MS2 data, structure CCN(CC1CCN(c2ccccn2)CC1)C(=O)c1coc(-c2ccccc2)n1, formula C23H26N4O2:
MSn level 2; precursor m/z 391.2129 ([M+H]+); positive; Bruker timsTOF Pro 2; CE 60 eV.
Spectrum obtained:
```
* 78.035 31
* 107.061 97
* 116.051 74
* 119.061 18
* 121.077 50
* 133.077 15
* 144.046 26
* 145.077 19
* 146.085 16
* 147.093 27
* 172.040 36
* 175.124 100
```
